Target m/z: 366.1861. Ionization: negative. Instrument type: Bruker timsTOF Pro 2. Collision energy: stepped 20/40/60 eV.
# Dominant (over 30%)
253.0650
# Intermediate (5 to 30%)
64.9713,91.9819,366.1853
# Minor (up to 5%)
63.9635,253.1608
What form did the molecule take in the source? [M-H]-. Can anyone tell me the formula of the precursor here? C18H28N3O3S-. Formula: C18H29N3O3S. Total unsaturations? 6. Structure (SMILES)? Cc1cc(C)c(NC(=O)CNS(=O)(=O)N(C)C2CCCCC2)c(C)c1. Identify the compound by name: 2-{[cyclohexyl(methyl)sulfamoyl]amino}-N-(2,4,6-trimethylphenyl)acetamide.
